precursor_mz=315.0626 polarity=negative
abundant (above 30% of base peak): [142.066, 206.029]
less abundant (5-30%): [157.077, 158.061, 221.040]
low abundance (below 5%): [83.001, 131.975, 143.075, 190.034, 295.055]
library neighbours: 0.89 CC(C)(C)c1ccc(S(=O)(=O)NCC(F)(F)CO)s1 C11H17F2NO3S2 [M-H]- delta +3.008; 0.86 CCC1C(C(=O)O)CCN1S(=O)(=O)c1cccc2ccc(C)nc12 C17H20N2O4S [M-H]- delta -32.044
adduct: [M-H]-
formula: C13H14F2N2O3S
fragments: 206.029 C10H8NO2S-; 142.066 C10H8N-
smiles: Cc1ccc(S(=O)(=O)NCC(F)(F)CO)c2cccnc12
name: N-(2,2-difluoro-3-hydroxypropyl)-8-methylquinoline-5-sulfonamide
instrument: Bruker timsTOF Pro 2
collision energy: 40 eV
ccs: 165.6
